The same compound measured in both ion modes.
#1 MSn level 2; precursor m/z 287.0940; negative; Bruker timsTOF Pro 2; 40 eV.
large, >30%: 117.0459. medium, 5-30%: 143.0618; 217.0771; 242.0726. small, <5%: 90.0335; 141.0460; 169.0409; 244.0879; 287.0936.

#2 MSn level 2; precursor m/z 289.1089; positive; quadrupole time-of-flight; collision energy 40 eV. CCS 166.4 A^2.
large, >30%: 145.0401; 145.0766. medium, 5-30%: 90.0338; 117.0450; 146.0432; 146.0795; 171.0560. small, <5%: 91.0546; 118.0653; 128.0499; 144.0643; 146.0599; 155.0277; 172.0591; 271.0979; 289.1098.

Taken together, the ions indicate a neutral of 288.1013 from 287.0940 as [M-H]-; 288.1016 from 289.1089 as [M+H]+.
Question: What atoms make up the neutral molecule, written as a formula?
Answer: C17H12N4O
Question: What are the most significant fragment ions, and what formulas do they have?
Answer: from the [M-H]- precursor, 169.0409 C10H5N2O-, 143.0618 C9H7N2-, 117.0459 C7H5N2-
Question: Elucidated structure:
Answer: O=C(Nc1cnc2ccccc2c1)c1cccc2cn[nH]c12
